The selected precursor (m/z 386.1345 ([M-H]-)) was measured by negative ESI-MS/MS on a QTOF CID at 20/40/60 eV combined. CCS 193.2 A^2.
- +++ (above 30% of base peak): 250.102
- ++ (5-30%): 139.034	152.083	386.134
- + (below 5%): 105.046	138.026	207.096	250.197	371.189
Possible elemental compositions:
C14H21F4N3O5 (+0.1 ppm), C20H22FN3O2S (+0.3 ppm), C13H22N7O5P (-0.6 ppm), C11H23ClFN7O5 (-4.0 ppm), C25H22ClNO (+7.2 ppm); 109 CHNOPSFCl formulas within 10 ppm
What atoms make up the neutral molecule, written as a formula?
C20H22FN3O2S
Major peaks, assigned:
250.102 C12H16N3OS-, 207.096 C11H15N2S-, 139.034 C6H7N2S-
Annotation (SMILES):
O=C(Nc1nc(C2CC2)cs1)C1CCCN(C(=O)Cc2ccc(F)cc2)C1
